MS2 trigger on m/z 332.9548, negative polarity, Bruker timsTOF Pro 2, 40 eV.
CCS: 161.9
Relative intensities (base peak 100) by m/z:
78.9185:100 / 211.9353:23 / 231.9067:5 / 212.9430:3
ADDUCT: [M-H]-
FORMULA: C10H11BrN2O4S
SMILES: S(=O)(=O)(Nc1cc(Br)cc(C(=O)O)c1)N1CCC1
NAME: 3-[(azetidine-1-sulfonyl)amino]-5-bromobenzoic acid
